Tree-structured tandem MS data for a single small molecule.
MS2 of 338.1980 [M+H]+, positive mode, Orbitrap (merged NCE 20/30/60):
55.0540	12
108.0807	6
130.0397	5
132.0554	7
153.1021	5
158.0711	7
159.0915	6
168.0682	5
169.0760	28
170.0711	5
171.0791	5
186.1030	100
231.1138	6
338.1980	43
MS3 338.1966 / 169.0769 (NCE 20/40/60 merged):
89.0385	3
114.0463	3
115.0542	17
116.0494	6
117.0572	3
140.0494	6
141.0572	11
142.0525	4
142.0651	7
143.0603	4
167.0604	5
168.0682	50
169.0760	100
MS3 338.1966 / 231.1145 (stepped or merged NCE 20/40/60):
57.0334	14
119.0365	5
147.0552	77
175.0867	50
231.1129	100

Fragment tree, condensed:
C19H24N5O+, minus C8H15N3O gives C11H9N2+
{"formula": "C19H23N5O", "name": "3-(3-{[(6-tert-butylpyridazin-3-yl)oxy]methyl}pyrrolidin-1-yl)pyridine-2-carbonitrile", "smiles": "CC(C)(C)c1ccc(OCC2CCN(c3cccnc3C#N)C2)nn1"}
